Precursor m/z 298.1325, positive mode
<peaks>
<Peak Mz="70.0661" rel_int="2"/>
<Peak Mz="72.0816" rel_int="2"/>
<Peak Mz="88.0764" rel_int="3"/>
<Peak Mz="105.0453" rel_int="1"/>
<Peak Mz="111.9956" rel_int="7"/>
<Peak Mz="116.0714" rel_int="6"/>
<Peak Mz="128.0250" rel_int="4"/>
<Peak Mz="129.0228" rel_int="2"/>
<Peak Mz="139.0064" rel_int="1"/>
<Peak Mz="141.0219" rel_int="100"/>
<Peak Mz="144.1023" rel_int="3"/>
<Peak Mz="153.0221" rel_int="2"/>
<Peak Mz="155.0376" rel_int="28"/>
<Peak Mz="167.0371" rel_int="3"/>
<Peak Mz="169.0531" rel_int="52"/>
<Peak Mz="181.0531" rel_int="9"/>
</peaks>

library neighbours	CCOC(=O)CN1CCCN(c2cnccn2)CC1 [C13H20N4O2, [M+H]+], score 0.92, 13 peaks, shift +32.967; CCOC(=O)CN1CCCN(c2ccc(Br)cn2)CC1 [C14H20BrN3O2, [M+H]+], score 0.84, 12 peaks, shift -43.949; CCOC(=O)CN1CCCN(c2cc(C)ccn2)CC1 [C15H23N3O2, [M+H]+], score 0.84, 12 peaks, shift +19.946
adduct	[M+H]+
neutral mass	297.1244
formula	C14H20ClN3O2
groups	ester; tertiary amine; pyridine; aryl chloride
smiles	CCOC(=O)CN1CCCN(c2ncccc2Cl)CC1
name	ethyl 2-[4-(3-chloropyridin-2-yl)-1,4-diazepan-1-yl]acetate
instrument	Bruker timsTOF Pro 2
collision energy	40 eV
ccs	165.1
